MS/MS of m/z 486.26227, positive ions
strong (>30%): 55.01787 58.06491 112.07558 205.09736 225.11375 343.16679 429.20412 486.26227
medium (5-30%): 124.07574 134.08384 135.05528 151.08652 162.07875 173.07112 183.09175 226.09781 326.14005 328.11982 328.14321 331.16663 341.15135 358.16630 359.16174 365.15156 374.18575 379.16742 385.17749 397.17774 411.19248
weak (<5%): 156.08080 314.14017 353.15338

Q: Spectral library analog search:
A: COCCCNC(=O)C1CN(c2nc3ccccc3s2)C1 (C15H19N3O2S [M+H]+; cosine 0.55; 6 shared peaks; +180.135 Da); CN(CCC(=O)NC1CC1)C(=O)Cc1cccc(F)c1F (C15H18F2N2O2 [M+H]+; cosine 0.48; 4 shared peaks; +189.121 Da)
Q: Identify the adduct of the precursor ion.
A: [M+H]+
Q: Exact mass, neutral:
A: 485.2539
Q: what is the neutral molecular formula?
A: C27H31N7O2
Q: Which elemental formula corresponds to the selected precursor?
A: C27H32N7O2+
Q: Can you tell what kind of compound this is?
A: Benzenoids > Benzene and substituted derivatives > Anilides
Q: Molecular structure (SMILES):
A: C=CC(=O)Nc1cc(Nc2nccc(-c3cn(C)c4ccccc34)n2)c(OC)cc1N(C)CCNC
Q: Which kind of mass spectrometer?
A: Orbitrap ID-X, MSn scans merged into one pseudo-MS2
Q: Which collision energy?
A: stepped or merged NCE 20/30/40/60
